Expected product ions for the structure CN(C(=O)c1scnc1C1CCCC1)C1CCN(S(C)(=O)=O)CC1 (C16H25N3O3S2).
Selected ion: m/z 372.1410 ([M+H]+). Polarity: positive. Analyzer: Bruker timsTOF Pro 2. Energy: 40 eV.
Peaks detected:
84.0809 (85) | 108.0116 (29) | 118.0651 (77) | 135.0263 (81) | 136.0225 (79) | 152.0535 (66) | 162.0376 (486) | 180.0483 (999) | 182.0455 (64) | 211.0909 (46)
CCS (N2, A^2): 179.2
